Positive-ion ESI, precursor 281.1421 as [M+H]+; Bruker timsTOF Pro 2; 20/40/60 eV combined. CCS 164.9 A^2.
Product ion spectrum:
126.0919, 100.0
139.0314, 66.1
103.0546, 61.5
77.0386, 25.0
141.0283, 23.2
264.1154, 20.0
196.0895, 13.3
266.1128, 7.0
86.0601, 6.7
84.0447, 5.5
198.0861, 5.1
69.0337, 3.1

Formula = C15H21ClN2O
Smiles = CC(c1ccccc1Cl)N(C(=O)CCCN)C1CC1
Name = 4-amino-N-[1-(2-chlorophenyl)ethyl]-N-cyclopropylbutanamide
